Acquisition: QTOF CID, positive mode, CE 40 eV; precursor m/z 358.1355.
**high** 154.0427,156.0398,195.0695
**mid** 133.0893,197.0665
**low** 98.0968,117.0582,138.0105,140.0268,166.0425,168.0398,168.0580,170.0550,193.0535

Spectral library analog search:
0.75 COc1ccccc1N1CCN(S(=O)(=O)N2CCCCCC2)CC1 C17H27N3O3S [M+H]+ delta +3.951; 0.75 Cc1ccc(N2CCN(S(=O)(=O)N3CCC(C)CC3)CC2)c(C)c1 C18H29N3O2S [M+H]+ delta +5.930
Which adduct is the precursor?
[M+H]+
Possible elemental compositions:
C16H24ClN3O2S (+1.3 ppm), C12H23NO11 (+3.1 ppm), C14H15N9O3 (-4.4 ppm), C8H20ClF4N7O2 (-5.9 ppm), C18H22ClF2NO2 (-7.0 ppm); 74 CHNOPSFCl formulas within 10 ppm
MolecularFormula:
C16H24ClN3O2S
Present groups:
aniline nitrogen, sulfonamide, benzene ring, piperidine, piperazine, aryl chloride
In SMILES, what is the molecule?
CC1CCN(S(=O)(=O)N2CCN(c3ccc(Cl)cc3)CC2)CC1
